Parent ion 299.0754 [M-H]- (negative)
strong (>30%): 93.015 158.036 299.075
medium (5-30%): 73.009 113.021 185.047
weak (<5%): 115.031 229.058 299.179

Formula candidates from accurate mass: C15H10F2N4O (+1.4 ppm), C12H11F3N4O2 (-2.4 ppm), C15H13FN4S (-6.1 ppm), C11H19Cl2FN2O2 (+6.4 ppm), C17H13FO4 (+9.6 ppm); 50 CHNOPSFCl formulas within 10 ppm. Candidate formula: C15H10F2N4O. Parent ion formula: C15H9F2N4O-. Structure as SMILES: O=C(Nc1cccc(-n2cnnc2)c1)c1cc(F)cc(F)c1. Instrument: Bruker timsTOF Pro 2. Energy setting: stepped 20/40/60 eV. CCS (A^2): 167.2.
